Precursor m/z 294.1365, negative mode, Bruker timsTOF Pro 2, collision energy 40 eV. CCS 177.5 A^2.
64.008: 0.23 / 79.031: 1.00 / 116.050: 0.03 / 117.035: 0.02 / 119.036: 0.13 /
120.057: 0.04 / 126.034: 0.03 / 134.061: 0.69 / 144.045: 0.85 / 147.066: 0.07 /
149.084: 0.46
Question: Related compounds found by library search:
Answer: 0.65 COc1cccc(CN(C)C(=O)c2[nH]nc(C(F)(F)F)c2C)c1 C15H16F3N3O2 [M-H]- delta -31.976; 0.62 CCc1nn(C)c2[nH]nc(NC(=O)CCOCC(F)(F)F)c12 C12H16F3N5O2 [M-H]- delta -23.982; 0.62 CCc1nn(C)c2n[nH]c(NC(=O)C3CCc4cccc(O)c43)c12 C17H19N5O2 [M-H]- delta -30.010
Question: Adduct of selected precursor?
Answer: [M-H]-
Question: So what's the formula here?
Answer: C16H17N5O
Question: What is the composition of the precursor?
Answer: C16H16N5O-
Question: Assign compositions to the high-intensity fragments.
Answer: 149.084 C7H9N4-, 144.045 C9H6NO-, 134.061 C8H8NO-
Question: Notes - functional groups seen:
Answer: amide; benzene ring; pyrazole
Question: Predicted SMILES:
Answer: CCc1nn(C)c2[nH]nc(NC(=O)C3Cc4ccccc43)c12
